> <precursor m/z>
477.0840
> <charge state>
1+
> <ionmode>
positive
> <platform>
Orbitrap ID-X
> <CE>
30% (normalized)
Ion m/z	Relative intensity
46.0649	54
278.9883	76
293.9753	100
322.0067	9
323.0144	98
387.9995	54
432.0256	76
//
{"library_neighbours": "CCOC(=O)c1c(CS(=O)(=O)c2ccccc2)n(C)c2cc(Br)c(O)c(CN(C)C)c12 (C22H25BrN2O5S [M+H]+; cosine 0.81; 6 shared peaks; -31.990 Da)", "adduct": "[M+H]+", "neutral_mass": "476.0769", "formula": "C22H25BrN2O3S", "precursor_ion": "C22H26BrN2O3S+", "fragments": "432.0256 C20H19BrNO3S+, 387.9995 C18H15BrNO2S+, 293.9753 C12H9BrNO3+", "neutral_losses": "C2H7N (dimethylamine or ethylamine) to 432.0256", "class": "Indolecarboxylic acids and derivatives", "smiles": "CCOC(=O)c1c(CSc2ccccc2)n(C)c2cc(Br)c(O)c(CN(C)C)c12", "name": "Arbidol"}
